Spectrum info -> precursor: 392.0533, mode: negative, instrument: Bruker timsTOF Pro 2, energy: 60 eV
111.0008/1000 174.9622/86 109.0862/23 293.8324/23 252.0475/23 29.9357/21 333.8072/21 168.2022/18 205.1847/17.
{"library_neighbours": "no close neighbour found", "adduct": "[M-H]-", "candidate_formulas": "C19H17ClFNO3S (+1.0 ppm), C17H14ClF2N5S (-5.3 ppm), C12H22ClFNO6PS (+7.1 ppm), C16H16F4NO2PS (+7.7 ppm), C15H13FN5O5P (-8.3 ppm); 184 CHNOPSFCl formulas within 10 ppm", "formula": "C19H17ClFNO3S", "fragments": "174.9622 C6H4ClO2S-; 111.0008 C6H4Cl-", "groups": "amide, sulfone, benzene ring, aryl fluoride, aryl chloride", "smiles": "O=C(NC1CC1c1ccc(F)cc1)C1(S(=O)(=O)c2ccc(Cl)cc2)CC1", "name": "1-(4-chlorobenzenesulfonyl)-N-[(1R,2S)-2-(4-fluorophenyl)cyclopropyl]cyclopropane-1-carboxamide"}
